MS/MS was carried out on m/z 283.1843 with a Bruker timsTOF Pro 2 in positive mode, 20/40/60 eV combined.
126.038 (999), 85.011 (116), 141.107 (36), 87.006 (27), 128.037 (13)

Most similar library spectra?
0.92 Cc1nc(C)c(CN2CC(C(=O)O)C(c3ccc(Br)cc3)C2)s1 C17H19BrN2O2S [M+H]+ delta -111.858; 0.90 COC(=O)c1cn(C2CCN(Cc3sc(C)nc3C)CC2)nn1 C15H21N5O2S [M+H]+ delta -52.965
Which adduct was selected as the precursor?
[M+H]+
Mass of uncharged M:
282.1766
Formula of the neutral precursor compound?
C15H26N2OS
Structure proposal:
C1COC(C(C)(C)C)C1CNCc1sc(C)nc1C
